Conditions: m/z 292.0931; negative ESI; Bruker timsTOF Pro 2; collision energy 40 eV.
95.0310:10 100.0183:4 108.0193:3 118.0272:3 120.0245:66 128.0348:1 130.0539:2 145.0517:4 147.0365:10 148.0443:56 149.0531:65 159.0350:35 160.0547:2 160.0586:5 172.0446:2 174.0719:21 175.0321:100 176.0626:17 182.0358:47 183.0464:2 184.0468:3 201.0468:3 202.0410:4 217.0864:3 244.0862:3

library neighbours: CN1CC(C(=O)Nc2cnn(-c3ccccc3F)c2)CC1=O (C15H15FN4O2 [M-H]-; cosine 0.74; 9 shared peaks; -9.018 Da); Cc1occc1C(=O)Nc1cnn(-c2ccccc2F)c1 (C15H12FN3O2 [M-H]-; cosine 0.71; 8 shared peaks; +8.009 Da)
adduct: [M-H]-
candidate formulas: C14H16FN3OS (+1.9 ppm), C14H11N7O (-7.3 ppm), C6H15ClF3N7O (+8.5 ppm); 35 CHNOPSFCl formulas within 10 ppm
formula: C14H16FN3OS
smiles: CSC(C)CC(=O)Nc1cnn(-c2ccccc2F)c1
